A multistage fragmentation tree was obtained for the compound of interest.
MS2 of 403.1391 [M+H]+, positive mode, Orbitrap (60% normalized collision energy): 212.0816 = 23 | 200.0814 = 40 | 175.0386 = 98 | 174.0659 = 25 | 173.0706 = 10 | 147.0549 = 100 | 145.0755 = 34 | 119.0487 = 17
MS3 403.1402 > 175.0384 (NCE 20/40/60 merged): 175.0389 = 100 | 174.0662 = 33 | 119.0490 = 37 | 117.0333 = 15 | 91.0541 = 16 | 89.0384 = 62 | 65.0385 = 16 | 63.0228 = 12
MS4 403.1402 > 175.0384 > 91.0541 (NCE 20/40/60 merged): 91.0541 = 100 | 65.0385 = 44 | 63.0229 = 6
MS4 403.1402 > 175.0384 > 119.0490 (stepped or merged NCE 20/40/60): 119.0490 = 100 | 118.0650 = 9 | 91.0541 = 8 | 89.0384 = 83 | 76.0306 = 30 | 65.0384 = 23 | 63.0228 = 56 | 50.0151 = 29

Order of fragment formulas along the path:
C22H19N4O4+ -(C12H12N4O)-> C10H7O3+ -(C3O3)-> C7H7+
C22H19N4O4+ -(C12H12N4O)-> C10H7O3+ -(C2O2)-> C8H7O+
formula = C22H18N4O4
smiles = COc1cccc2cc(C(=O)N3CC(n4nc(-c5ccncc5)ccc4=O)C3)oc12
